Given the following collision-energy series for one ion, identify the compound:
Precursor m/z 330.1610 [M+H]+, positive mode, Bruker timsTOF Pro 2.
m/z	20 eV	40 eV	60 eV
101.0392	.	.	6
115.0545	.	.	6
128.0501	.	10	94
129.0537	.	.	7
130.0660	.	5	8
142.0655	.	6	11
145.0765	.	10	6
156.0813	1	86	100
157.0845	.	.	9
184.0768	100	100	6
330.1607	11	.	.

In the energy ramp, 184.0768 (C12H10NO+) starts as the base peak and 156.0813 (C11H10N+) ends as it.
FRAGMENTS	184.0768 C12H10NO+, 156.0813 C11H10N+, 145.0765 C9H9N2+, 142.0655 C10H8N+, 128.0501 C9H6N+
FORMULA	C21H19N3O
SMILES	Cc1[nH]c2ccccc2c1NC(=O)CCc1ccc2ccccc2n1
